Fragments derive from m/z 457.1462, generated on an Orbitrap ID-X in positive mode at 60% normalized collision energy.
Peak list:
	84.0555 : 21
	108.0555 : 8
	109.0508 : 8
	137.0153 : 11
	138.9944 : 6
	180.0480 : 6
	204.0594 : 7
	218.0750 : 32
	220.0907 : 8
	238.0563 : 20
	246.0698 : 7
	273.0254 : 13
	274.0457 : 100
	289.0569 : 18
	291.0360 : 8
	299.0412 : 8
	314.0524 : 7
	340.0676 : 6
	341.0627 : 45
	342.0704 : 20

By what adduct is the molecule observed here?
[M+H]+
Top-ranked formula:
C23H25ClN4O2S
Proposed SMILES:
c1cc(C2=NC(CC(=O)OC(C)(C)C)c3nnc(C)n3-c3sc(C)c(C)c32)ccc1Cl
What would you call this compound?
(-)-JQ1
